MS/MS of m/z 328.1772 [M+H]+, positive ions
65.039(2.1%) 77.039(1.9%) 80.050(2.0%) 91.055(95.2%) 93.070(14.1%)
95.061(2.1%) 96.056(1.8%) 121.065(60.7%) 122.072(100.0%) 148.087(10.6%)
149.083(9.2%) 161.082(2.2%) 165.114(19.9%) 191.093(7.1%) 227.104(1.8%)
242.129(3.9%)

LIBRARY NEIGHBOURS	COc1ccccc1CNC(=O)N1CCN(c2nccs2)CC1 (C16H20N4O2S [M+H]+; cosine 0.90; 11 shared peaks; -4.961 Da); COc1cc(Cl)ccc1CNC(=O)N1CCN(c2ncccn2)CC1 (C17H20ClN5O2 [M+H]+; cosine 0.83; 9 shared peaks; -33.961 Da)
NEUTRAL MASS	327.1695
FORMULA	C17H21N5O2
PRECURSOR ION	C17H22N5O2+
SMILES	COc1ccccc1CNC(=O)N1CCN(c2ncccn2)CC1
NAME	N-[(2-methoxyphenyl)methyl]-4-(pyrimidin-2-yl)piperazine-1-carboxamide
INSTRUMENT	Bruker timsTOF Pro 2
COLLISION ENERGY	40 eV
CCS	179.2
